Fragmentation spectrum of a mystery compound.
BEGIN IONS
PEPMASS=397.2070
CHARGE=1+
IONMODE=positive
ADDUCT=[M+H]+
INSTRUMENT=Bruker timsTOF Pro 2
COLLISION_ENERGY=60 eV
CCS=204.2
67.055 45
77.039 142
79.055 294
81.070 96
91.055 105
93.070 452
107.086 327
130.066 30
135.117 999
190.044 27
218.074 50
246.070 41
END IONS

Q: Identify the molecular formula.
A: C22H28N4OS
Q: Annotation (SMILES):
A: CCc1ccccc1-n1cnnc1SCC(=O)NC12CC3CC(CC(C3)C1)C2
